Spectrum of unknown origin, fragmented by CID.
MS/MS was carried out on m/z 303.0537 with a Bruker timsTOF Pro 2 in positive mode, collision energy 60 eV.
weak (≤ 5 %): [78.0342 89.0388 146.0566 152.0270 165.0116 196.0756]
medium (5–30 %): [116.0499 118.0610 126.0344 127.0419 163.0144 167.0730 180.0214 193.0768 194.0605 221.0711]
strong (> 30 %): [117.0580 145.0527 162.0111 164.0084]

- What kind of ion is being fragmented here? [M+H]+
- So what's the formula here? C15H11ClN2O3
- Suggested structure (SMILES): OC(=O)c1ccc(C(=O)N2CCc3ccc(Cl)cc32)cn1
